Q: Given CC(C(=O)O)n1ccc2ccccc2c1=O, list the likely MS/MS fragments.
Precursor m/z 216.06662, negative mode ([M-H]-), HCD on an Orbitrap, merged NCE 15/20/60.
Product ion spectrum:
[40.01887,4]
[41.99814,5] CNO-
[132.04512,3]
[144.04513,28] C9H6NO-
[157.05280,8] C10H7NO-
[172.07597,100] C11H10NO-
[216.06603,22] C12H10NO3-
